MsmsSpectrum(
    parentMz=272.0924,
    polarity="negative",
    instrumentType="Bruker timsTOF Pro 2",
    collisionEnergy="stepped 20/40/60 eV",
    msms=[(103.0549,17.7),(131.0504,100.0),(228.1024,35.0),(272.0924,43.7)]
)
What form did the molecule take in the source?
[M-H]-
Candidate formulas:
C10H16ClN5O2 (+1.6 ppm), C15H15NO4 (-1.6 ppm), C8H15N7O2S (-4.1 ppm), C8H21ClN3O3P (-4.5 ppm), C11H11N7O2 (+8.3 ppm); 26 CHNOPSFCl formulas within 10 ppm
Elemental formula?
C15H15NO4
Q: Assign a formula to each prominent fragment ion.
228.1024 C14H14NO2-; 131.0504 C9H7O-; 103.0549 C8H7-
Annotated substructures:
carboxylic acid; amide; benzene ring; pyrrolidine; furan
Inferred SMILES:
C(=O)(O)C1CCN(C(=O)c2oc3ccccc3c2C)C1
